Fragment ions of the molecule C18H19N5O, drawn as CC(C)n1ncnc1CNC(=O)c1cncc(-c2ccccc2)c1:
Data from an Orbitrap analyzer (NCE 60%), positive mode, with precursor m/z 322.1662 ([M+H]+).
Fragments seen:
54.0336,60;55.0291,22;81.0444,33;82.0399,63;100.0503,80;127.0540,48;145.0646,274;146.0599,69;153.0572,23;154.0649,1000;155.0600,180;172.0755,767;182.0600,179;184.0865,154;211.0866,61
